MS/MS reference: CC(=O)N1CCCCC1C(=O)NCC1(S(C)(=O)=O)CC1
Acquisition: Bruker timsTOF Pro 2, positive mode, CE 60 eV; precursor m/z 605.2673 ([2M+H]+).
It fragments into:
**s [>30%]** 126.092 [C7H12NO+], 154.087 [C8H12NO2+]
**m [5-30%]** 84.082 [C5H10N+]
**w [<5%]** 149.061, 150.100
CCS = 241.3
